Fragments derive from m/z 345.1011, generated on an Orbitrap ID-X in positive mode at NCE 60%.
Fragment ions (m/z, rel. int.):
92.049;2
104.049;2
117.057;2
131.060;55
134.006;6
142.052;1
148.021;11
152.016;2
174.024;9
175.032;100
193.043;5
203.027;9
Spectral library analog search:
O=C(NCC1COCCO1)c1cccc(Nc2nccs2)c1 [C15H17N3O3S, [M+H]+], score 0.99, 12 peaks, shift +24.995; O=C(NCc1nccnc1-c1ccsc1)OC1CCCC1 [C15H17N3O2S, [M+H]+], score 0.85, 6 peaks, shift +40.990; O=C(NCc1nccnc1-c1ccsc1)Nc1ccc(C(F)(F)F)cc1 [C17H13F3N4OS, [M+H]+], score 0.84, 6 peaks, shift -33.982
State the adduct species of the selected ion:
[M+H]+
Give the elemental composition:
C16H16N4O3S
Give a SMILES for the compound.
CCN(C(=O)c1cccc(Nc2nccs2)c1)C1CC(=O)NC1=O
